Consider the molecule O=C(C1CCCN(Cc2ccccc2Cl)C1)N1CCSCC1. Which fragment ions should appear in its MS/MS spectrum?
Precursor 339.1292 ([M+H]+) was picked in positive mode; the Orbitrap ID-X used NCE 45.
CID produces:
m/z 81.0333;27,104.0526;25,110.0598;27,125.0151;817,130.0319;24,168.0573;109,208.0886;1000,236.0835;676,339.1286;247
